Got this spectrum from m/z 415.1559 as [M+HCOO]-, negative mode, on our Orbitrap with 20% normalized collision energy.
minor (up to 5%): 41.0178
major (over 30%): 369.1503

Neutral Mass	370.1576
Formula	C18H22N6OS
Smiles	CC(C)(C)c1[nH]ncc1C(=O)N1CCN(c2ncnc3sccc23)CC1
